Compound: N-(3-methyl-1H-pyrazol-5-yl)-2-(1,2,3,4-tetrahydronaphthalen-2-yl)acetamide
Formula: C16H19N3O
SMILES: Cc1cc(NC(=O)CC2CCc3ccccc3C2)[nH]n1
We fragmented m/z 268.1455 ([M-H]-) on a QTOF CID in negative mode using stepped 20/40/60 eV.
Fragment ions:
268.146 (97)
171.081 (5)
138.067 (13)
122.036 (4)
96.057 (100)
CCS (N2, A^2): 171.5
